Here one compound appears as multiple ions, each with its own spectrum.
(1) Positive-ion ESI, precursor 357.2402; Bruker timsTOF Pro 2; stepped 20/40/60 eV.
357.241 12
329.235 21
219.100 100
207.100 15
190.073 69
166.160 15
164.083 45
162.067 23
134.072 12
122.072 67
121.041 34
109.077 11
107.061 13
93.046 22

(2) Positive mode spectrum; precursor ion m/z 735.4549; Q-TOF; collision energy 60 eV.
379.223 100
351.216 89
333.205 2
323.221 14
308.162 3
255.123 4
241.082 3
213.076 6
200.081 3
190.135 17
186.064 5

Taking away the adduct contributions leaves 356.2329 from 357.2402 as [M+H]+; 356.2328 from 735.4549 as [2M+Na]+.
Empirical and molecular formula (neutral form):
C19H28N6O
Fragment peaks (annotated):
from the [M+H]+ precursor, 219.100 C9H11N6O+, 207.100 C8H11N6O+, 190.073 C8H8N5O+, 164.083 C8H10N3O+, 162.067 C8H8N3O+
Inferred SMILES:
Cc1c(C(=O)N2CC3(CCCCC3)C2C(C)C)nnn1-c1ccn(C)n1
